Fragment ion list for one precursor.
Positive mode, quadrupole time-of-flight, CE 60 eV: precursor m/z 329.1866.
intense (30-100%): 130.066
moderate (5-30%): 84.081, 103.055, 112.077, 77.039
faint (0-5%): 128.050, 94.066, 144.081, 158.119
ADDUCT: [M+H]+
NEUTRAL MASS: 328.1787
FORMULA: C19H24N2O3
GROUPS: ester; amide; benzene ring; indole; piperidine
SMILES: CCOC(=O)C1CCN(C(=O)CCc2c[nH]c3ccccc23)CC1
